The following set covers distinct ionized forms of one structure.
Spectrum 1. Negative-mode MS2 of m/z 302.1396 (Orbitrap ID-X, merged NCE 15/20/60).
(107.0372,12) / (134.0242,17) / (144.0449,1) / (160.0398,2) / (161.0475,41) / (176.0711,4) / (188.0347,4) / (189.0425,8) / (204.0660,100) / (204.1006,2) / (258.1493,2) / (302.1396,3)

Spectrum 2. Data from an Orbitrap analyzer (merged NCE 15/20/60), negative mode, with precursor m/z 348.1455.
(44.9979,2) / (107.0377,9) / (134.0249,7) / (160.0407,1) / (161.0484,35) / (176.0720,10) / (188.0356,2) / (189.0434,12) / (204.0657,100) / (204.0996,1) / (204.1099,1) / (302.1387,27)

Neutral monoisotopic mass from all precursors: 303.1469 from 302.1396 as [M-H]-, 303.1473 from 348.1455 as [M+HCOO]-.
What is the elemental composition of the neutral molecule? C17H21NO4
Annotate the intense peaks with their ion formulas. from the [M+HCOO]- precursor, 302.1387 C17H20NO4-, 189.0434 C10H7NO3-, 176.0720 C10H10NO2-, 161.0484 C9H7NO2-, 107.0377 C6H5NO-
Structure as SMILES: COc1ccc(NC(=O)C2CC(=O)OC23CCCCC3)cc1
